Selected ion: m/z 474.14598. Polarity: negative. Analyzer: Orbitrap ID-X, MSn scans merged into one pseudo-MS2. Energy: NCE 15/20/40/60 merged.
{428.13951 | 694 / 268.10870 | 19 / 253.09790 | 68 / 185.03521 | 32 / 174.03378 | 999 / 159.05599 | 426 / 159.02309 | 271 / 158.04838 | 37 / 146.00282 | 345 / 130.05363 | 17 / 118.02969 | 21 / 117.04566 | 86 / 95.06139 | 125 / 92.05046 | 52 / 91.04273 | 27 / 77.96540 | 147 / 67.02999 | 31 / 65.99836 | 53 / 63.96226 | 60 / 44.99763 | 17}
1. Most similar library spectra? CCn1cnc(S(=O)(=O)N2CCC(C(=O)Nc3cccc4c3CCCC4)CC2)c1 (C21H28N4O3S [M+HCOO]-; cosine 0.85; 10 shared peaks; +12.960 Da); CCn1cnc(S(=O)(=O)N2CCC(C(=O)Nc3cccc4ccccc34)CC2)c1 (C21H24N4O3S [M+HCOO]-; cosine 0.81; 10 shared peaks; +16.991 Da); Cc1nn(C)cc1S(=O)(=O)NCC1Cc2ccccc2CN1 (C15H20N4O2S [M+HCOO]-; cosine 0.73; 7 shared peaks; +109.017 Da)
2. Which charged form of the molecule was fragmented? [M+HCOO]-
3. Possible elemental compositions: C13H20F5N9S (-1.1 ppm), C11H25FN9O4PS (+1.4 ppm), C20H23N5O4S (+1.6 ppm), C23H20ClN7 (+2.1 ppm), C18H25FN3O6P (+3.0 ppm); 94 CHNOPSFCl formulas within 5 ppm
4. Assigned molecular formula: C20H23N5O4S
5. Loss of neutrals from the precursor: CH2O2 (formic acid from the adduct) to 428.13951
6. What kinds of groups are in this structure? amide, sulfonamide, benzene ring, piperidine, imidazole
7. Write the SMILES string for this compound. CCn1cnc(S(=O)(=O)N2CCC(C(=O)Nc3cccc(-c4ccno4)c3)CC2)c1
8. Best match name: 1-[(1-ETHYL-1H-IMIDAZOL-4-YL)SULFONYL]-N-[3-(1,2-OXAZOL-5-YL)PHENYL]PIPERIDINE-4-CARBOXAMIDE
